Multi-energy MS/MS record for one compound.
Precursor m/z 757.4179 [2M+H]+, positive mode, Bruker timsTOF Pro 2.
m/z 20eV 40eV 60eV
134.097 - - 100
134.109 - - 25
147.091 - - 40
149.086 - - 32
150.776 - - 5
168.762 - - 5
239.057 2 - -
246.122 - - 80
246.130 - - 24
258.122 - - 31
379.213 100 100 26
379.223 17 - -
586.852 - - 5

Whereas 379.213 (C22H27N4O2+) is the most intense fragment under gentle conditions, 134.097 (C9H12N+) prevails under harsh ones.
{"formula": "C22H26N4O2", "smiles": "CCc1ccccc1N1CC(C(=O)N2CCN(c3ccccn3)CC2)CC1=O"}
